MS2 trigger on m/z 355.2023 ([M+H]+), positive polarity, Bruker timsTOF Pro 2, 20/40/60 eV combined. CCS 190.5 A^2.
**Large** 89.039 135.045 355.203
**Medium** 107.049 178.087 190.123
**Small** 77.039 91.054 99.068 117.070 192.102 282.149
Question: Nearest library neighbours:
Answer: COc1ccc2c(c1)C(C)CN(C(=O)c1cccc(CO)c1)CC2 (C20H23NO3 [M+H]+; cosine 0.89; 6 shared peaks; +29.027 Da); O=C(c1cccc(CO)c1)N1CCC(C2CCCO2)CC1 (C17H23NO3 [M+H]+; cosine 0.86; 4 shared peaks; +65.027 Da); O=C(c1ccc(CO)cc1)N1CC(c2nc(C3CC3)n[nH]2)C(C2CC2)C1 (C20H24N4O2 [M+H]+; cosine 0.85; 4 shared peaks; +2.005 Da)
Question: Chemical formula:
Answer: C21H26N2O3
Question: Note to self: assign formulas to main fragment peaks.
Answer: 190.123 C12H16NO+; 135.045 C8H7O2+; 89.039 C7H5+
Question: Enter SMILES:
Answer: O=C(c1cccc(CO)c1)N(C)CC1OCCN(C)C1c1ccccc1
